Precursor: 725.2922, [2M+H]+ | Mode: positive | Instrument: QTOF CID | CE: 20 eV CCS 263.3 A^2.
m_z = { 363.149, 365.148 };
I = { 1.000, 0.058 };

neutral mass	362.1413
formula	C17H22N4O3S
